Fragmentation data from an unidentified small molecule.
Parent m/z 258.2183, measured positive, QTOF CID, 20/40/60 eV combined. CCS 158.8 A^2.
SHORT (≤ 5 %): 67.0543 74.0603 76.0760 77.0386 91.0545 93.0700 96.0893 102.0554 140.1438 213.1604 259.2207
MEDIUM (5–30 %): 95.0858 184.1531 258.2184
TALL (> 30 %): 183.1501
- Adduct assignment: [M+H]+
- Chemical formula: C13H27N3O2
- Resolved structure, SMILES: CN(C)CC1(CNC(=O)N(C)CCO)CCCC1
